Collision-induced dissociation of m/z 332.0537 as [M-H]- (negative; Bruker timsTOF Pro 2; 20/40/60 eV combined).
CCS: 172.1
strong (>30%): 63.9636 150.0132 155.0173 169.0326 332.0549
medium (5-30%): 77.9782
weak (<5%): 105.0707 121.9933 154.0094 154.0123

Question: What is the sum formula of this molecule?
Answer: C15H15N3O2S2
Question: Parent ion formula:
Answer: C15H14N3O2S2-
Question: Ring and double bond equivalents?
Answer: 10
Question: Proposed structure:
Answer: O=S(=O)(CCNc1ncnc2sccc12)Cc1ccccc1
